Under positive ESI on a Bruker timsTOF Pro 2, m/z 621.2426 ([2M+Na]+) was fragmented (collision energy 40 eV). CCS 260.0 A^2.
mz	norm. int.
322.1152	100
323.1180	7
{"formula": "C16H17N3O3"}
